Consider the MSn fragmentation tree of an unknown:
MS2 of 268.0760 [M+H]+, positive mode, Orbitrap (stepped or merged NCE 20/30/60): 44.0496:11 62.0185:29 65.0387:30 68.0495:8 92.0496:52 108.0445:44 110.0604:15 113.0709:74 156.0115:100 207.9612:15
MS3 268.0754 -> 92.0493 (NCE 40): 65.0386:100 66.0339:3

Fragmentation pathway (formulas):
C11H14N3O3S+ -(C5H8N2O3S)-> C6H6N+
Q: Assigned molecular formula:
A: C11H13N3O3S
Q: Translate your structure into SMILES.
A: Cc1noc(NS(=O)(=O)c2ccc(N)cc2)c1C
Q: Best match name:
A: sulfisoxazole
